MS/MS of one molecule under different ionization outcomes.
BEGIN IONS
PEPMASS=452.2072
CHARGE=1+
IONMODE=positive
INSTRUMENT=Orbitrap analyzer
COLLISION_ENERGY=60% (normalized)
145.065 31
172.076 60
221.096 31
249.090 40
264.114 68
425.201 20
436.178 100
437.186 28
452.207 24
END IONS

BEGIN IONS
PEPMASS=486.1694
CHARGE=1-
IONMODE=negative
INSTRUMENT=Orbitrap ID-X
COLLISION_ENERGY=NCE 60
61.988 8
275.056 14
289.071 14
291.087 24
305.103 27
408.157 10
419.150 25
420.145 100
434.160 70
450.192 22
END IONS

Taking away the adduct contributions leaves 451.1999 from 452.2072 as [M+H]+, 451.2000 from 486.1694 as [M+Cl]-.
{"formula": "C27H25N5O2", "fragments": "from the [M+Cl]- precursor, 450.192 C27H24N5O2-; 434.160 C26H20N5O2-; 420.145 C25H18N5O2-; 419.150 C26H19N4O2-", "smiles": "COc1ccc2c(Nc3cc(NC(=O)c4cccc(C(C)(C)C#N)c4)ccc3C)ncnc2c1"}
